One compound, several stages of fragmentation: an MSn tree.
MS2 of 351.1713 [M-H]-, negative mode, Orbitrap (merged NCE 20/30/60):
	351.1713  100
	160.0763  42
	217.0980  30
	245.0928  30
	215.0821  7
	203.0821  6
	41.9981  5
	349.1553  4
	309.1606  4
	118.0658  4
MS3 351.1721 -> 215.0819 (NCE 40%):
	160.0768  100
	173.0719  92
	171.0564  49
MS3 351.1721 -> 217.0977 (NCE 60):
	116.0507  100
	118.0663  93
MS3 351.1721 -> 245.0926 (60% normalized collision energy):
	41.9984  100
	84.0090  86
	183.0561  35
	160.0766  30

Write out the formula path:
C21H23N2O3- -(C9H12O)-> C12H11N2O2-
C21H23N2O3- -(C9H10O)-> C12H13N2O2-
C21H23N2O3- -(C8H10)-> C13H13N2O3-
Formula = C21H24N2O3
Smiles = CC(=O)N1CCc2cc(C(=O)NCC(O)c3cc(C)cc(C)c3)ccc21
